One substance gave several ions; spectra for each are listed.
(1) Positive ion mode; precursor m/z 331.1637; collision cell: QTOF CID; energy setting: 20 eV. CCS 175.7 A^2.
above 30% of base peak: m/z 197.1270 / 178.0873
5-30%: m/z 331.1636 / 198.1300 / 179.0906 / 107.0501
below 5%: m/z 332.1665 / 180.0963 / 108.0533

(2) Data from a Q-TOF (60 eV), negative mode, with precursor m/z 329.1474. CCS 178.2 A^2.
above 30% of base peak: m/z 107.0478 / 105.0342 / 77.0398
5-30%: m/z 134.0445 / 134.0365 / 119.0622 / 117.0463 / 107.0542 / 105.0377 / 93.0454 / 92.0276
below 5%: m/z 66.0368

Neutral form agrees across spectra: 330.1564 from 331.1637 as [M+H]+; 330.1547 from 329.1474 as [M-H]-.
FORMULA: C16H21F3N2O2
FRAGMENTS: from the [M+H]+ precursor, 197.1270 C8H16F3N2+; 178.0873 C10H12NO2+
SMILES: c1cc(O)ccc1CC(=O)N1CCN(CC(F)(F)F)CC1(C)C
